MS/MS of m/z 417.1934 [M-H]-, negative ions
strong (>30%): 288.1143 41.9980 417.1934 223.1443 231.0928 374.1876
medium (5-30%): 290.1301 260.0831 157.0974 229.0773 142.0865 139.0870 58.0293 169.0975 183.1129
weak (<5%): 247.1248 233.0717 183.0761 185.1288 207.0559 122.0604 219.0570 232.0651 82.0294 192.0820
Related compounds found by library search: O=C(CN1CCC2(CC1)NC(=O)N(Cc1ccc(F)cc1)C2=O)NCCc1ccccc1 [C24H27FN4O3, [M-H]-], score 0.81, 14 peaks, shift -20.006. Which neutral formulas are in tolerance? C13H31FN6O6S (-0.7 ppm), C15H36FN4O2PS2 (+1.3 ppm), C21H27FN4O4 (-2.3 ppm), C9H24F6N10O2 (+4.5 ppm), C17H37ClFN2O2PS (+5.0 ppm); 62 CHNOPSFCl formulas within 5 ppm. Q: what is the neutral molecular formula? C21H27FN4O4. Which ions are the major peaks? 374.1876 C20H25FN3O3-, 223.1443 C12H19N2O2-, 157.0974 C7H13N2O2-, 142.0865 C7H12NO2-, 41.9980 CNO-. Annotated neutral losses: CHNO (isocyanic acid) to 374.1876. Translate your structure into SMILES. O=C(CN1CCC2(CC1)NC(=O)N(Cc1ccc(F)cc1)C2=O)NCC1CCCO1. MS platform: Orbitrap ID-X. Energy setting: NCE 45%.
